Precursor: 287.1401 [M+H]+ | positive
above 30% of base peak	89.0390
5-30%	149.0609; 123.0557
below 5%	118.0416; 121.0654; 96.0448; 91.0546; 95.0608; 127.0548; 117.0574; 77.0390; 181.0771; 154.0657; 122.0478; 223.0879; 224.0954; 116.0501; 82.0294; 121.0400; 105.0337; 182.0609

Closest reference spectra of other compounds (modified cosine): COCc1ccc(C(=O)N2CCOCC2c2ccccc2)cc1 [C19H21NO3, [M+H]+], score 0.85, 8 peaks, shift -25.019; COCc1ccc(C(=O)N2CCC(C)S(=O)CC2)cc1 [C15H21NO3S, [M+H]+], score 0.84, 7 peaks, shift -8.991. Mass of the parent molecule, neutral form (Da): 286.1317. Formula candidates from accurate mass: C16H18N2O3 (+3.8 ppm), C10H20F2N2O5 (-4.2 ppm), C9H15FN8O2 (+9.2 ppm); 31 CHNOPSFCl formulas within 10 ppm. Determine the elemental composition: C16H18N2O3. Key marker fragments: 91.0546 = benzyl/tropylium; 77.0390 = phenyl. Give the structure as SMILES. COCc1ccc(C(=O)Nc2ccc(OC)nc2C)cc1. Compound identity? N-(6-methoxy-2-methylpyridin-3-yl)-4-(methoxymethyl)benzamide. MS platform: Bruker timsTOF Pro 2. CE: 60 eV.
